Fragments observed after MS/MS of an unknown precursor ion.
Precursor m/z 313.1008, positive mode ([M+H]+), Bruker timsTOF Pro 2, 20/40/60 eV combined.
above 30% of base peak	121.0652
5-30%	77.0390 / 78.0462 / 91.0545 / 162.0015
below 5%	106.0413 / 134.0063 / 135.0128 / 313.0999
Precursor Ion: C17H17N2O2S+
Fragments: 162.0015 C8H4NOS+, 121.0652 C8H9O+, 91.0545 C7H7+, 78.0462 C6H6+, 77.0390 C6H5+
Formula: C17H16N2O2S
Rdbe: 11
Groups: amide; methoxy; benzene ring; thiazole
Smiles: O(C)c1ccc(CN(C)C(=O)c2ccc3ncsc3c2)cc1
